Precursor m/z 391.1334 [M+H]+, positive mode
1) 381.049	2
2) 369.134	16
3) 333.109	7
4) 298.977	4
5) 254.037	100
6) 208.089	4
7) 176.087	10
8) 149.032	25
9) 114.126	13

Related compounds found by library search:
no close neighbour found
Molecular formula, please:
C19H20ClFN4O2
Deduce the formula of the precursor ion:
C19H21ClFN4O2+
Best-matching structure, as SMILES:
Cc1c(-c2cc(CN3CCOC(c4ccc(F)cc4Cl)C3)on2)cnn1C
Which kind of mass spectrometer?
Bruker timsTOF Pro 2
CE:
20 eV
CCS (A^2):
212.4
